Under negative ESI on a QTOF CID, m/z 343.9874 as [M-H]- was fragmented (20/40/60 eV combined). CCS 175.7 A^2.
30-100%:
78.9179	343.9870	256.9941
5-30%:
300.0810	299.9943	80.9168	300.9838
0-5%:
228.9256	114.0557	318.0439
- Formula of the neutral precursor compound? C11H12BrN3O5
- Write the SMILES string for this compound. O=C(O)C1CCN(C(=O)Cn2cc(Br)c(=O)[nH]c2=O)C1
